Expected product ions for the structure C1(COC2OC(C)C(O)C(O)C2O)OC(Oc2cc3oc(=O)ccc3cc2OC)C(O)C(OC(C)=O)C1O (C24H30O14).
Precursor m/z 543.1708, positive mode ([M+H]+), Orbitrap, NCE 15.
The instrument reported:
129.0546 (0.02)(C6H9O3+) 145.0497 (0.02)(C6H9O4+) 193.0498 (1.00)(C10H9O4+) 397.1133 (0.21)(C18H21O10+)
